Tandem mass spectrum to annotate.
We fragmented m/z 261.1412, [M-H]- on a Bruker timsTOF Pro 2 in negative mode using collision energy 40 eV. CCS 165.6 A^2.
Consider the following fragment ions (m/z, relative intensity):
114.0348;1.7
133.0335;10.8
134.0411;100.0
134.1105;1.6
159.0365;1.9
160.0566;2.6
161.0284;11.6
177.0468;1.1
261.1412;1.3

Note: [M-H]- assumed; M = 261.1412 + 1.0073 = 262.1485 Da.
A 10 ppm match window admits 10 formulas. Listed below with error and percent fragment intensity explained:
C15H19FN2O +1.3 ppm, 100%
C18H18N2 +5.6 ppm, 12%
C8H16F2N8 +7.2 ppm, 14%
C10H22N4O2S +8.1 ppm, 90%
Formula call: C15H19FN2O | +1.3 ppm | RDBE 7
Top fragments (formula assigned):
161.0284 C9H4FNO-, loss of C6H14N
134.0411 C8H5FN-, loss of C7H13NO
133.0335 C8H4FN-, loss of C7H14NO
Candidate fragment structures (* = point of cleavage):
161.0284 *C(=O)c1c[nH]c2cc(F)ccc12
134.0411 *c1c[nH]c2cc(F)ccc12
133.0335 *c1c[nH]c2cc(F)ccc12
Compound: CC(NC(=O)c1c[nH]c2cc(F)ccc12)C(C)(C)C; Formula: C15H19FN2O
This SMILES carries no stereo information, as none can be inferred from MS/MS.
